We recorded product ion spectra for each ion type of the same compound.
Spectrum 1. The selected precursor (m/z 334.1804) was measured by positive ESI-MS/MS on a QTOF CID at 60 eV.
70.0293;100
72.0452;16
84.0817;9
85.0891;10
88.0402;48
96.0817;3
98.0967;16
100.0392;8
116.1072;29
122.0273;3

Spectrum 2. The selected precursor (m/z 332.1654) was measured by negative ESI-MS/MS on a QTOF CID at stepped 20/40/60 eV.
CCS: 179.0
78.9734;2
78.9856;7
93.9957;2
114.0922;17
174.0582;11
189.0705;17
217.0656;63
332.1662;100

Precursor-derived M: 333.1731 from 334.1804 as [M+H]+; 333.1727 from 332.1654 as [M-H]-.
formula: C14H27N3O4S
fragments: from the [M+H]+ precursor, 116.1072 C6H14NO+, 98.0967 C6H12N+, 88.0402 C3H6NO2+, 72.0452 C3H6NO+, 70.0293 C3H4NO+
smiles: CCC1COCCN1C(=O)NCC1CCN(S(C)(=O)=O)CC1
